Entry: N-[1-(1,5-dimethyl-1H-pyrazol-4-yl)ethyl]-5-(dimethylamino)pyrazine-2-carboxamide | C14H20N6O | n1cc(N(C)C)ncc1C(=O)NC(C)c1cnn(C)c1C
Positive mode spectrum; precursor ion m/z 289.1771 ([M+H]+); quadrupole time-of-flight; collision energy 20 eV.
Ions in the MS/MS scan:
strong (over 30%)	123.0925 [C7H11N2+]
medium (5 to 30%)	150.0670 [C7H8N3O+] 193.1093 [C9H13N4O+] 289.1784 [C14H21N6O+]
weak (up to 5%)	167.0935 [C7H11N4O+]
